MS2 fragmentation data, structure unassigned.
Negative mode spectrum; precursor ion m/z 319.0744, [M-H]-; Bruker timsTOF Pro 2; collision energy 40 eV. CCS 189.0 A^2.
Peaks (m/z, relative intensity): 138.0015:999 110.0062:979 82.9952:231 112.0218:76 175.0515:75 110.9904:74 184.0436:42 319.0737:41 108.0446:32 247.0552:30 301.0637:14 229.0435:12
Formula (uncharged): C15H16N2O4S
Inferred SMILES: CCOC(=O)c1sc(NC(=O)c2c[nH]c(C)cc2=O)cc1C
